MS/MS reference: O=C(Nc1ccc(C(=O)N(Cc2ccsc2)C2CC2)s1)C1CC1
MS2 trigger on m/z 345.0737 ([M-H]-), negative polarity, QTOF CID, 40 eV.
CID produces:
# peak_mz;RelativeIntensity;assignment
96.999;0.49;C4H3NS-
110.007;0.34;C5H4NS-
123.986;0.25;C5H2NOS-
137.031;0.33;C7H7NS-
150.997;0.34;
164.018;0.44;C8H6NOS-
165.026;1.00;C8H7NOS-
179.040;0.36;C9H9NOS-
193.020;0.50;C9H7NO2S-
206.065;0.27;
207.989;0.18;
345.073;0.36;C17H17N2O2S2-
